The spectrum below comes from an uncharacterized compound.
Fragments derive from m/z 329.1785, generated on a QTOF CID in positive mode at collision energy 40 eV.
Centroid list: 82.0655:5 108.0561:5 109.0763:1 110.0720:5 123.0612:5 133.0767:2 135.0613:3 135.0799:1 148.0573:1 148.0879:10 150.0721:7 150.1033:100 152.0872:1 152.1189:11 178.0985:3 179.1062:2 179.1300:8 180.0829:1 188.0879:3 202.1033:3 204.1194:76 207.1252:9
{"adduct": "[M+H]+", "neutral_mass": "328.1699", "precursor_ion": "C18H22FN4O+", "formula": "C18H21FN4O", "rdbe": "10", "smiles": "Cn1cc(N2CCCC(N3CCc4cc(F)ccc4C3)C2=O)cn1"}
